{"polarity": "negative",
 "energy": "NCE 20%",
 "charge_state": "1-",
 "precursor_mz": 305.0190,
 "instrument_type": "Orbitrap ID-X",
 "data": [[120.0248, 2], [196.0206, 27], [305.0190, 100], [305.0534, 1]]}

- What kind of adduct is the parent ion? [M-H]-
- Write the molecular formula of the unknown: C14H8F2N2O2S
- RDBE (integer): 11
- Give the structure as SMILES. O=C(Nc1cc(-c2ccsc2)no1)c1ccc(F)c(F)c1
